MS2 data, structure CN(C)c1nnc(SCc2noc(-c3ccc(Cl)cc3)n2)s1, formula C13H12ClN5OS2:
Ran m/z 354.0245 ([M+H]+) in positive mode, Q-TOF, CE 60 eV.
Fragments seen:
[69.0455, 3]; [70.0530, 3]; [71.0609, 7]; [71.9909, 7]; [72.9986, 17]; [74.0159, 4]; [75.0234, 8]; [85.0643, 4]; [88.0221, 100]; [102.0343, 3]; [111.0001, 74]; [131.9817, 14]; [138.0110, 24]; [138.9969, 45]; [145.9847, 3]; [161.0082, 8]
Ion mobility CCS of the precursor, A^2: 179.0
